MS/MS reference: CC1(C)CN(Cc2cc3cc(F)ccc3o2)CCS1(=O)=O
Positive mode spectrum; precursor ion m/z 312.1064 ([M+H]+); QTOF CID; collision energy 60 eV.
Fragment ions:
# DOMINANT
101.039	149.040
# INTERMEDIATE
75.023	95.030	121.045
# MINOR
123.024	129.034
Collision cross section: 172.6
